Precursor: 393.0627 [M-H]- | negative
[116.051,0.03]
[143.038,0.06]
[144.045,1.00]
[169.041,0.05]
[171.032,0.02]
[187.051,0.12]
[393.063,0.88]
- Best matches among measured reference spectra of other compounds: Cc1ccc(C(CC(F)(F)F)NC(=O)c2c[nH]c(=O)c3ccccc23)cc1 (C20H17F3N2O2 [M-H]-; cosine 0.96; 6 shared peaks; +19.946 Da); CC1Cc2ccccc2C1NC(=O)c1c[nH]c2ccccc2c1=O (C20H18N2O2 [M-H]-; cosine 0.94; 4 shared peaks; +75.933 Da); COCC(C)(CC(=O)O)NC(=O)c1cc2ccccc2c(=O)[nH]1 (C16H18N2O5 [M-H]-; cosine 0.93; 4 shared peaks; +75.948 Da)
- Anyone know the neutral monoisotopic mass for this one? 394.0696
- Provide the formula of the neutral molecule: C19H14ClF3N2O2
- Which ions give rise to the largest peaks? 187.051 C10H7N2O2-, 169.041 C10H5N2O-, 144.045 C9H6NO-
- What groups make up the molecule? amide, benzene ring, pyridine, trifluoromethyl, aryl chloride
- Structure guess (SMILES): O=C(NC(CC(F)(F)F)c1ccc(Cl)cc1)c1c[nH]c(=O)c2ccccc12
- Assigned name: N-[1-(4-chlorophenyl)-3,3,3-trifluoropropyl]-1-oxo-1,2-dihydroisoquinoline-4-carboxamide
- Which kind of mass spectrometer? Bruker timsTOF Pro 2
- CE: 20/40/60 eV combined
- CCS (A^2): 193.0
